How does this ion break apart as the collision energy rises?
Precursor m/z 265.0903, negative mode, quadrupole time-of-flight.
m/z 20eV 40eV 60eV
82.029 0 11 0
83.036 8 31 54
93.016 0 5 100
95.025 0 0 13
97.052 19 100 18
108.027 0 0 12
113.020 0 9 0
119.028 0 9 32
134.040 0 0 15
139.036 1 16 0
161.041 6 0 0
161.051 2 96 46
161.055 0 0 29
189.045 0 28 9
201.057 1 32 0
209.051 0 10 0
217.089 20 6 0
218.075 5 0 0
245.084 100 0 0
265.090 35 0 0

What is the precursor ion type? [M-H]-. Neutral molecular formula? C12H12F2N4O. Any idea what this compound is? 3-(2,5-difluorophenyl)-N-(4-methyl-4H-1,2,4-triazol-3-yl)propanamide. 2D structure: Cn1cnnc1NC(=O)CCc1cc(F)ccc1F.
